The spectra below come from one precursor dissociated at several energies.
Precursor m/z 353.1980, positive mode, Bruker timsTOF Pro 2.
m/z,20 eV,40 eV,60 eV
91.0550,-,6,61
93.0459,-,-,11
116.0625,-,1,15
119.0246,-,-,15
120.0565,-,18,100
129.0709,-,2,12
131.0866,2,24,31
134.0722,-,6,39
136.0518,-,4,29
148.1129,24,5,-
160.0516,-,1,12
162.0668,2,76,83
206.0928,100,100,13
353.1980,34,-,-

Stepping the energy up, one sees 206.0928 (C10H12N3O2+) lose its lead to 120.0565 (C6H6N3+).
adduct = [M+H]+
formula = C20H24N4O2
smiles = O=C(Nc1cccnc1N1CCOCC1)N1CCC(c2ccccc2)C1
name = N-[2-(morpholin-4-yl)pyridin-3-yl]-3-phenylpyrrolidine-1-carboxamide
